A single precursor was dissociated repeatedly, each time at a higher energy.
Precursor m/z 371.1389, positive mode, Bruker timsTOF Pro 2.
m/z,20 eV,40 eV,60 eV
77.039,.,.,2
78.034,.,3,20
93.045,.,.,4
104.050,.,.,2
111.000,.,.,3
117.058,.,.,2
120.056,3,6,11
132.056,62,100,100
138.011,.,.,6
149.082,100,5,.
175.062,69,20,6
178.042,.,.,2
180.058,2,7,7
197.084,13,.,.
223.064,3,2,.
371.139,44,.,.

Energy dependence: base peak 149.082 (C7H9N4+) at low CE -> 132.056 (C7H6N3+) at high CE.
ADDUCT: [M+H]+
FRAGMENTS: 197.084 C10H14ClN2+, 175.062 C8H7N4O+, 149.082 C7H9N4+, 132.056 C7H6N3+, 120.056 C6H6N3+, 78.034 C5H4N+
FORMULA: C18H19ClN6O
SMILES: c1(CNC(=O)NC2CCN(c3cccc(Cl)c3)C2)nnc2ccccn12
NAME: 3-[1-(3-chlorophenyl)pyrrolidin-3-yl]-1-({[1,2,4]triazolo[4,3-a]pyridin-3-yl}methyl)urea
